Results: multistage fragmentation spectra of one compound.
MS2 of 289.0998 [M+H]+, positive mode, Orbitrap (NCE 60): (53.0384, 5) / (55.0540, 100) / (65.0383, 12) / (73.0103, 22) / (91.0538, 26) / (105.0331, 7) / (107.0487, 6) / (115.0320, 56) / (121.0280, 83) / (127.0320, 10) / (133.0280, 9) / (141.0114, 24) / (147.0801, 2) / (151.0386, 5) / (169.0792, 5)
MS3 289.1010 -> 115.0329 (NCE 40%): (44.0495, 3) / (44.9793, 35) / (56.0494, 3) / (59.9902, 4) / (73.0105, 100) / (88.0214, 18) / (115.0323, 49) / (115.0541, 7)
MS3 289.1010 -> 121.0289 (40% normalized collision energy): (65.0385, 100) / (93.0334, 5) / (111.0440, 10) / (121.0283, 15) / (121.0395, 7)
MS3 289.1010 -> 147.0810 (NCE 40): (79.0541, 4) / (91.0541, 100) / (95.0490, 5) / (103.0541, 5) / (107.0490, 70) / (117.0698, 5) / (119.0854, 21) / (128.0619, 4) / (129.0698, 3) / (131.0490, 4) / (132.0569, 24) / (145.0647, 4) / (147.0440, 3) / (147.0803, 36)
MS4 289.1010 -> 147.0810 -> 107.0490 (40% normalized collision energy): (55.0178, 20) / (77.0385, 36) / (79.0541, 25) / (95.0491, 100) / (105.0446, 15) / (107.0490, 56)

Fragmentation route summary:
C15H17N2O2S+ -(C11H10O2)-> C4H7N2S+
C15H17N2O2S+ -(C8H12N2S)-> C7H5O2+
C15H17N2O2S+ -(C5H6N2OS)-> C10H11O+ -(C3H4)-> C7H7O+
1. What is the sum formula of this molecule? C15H16N2O2S
2. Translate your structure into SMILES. Cc1cnc(NC(=O)c2ccccc2OCC2CC2)s1
